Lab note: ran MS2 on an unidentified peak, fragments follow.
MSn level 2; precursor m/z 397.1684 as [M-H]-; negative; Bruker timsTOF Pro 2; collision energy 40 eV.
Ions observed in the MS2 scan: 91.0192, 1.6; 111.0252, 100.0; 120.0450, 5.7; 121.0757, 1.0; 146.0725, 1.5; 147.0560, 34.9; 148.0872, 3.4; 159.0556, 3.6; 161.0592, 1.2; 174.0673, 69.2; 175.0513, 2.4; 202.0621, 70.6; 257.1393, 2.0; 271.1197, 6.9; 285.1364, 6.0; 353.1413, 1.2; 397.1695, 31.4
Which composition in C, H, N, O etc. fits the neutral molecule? C21H23FN4O3. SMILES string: Cc1nc2cc(=O)[nH]n2c(C)c1CC(=O)N1CCC(Oc2ccc(F)cc2)CC1.
